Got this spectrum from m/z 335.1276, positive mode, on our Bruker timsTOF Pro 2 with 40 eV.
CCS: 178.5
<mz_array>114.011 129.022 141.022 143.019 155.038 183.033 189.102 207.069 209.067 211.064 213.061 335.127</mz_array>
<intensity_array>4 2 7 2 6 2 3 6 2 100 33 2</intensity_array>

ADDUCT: [M+H]+
FORMULA: C16H19ClN4O2
SMILES: OC1(Cc2nc(C3CC3)no2)CCCN(c2ccncc2Cl)C1
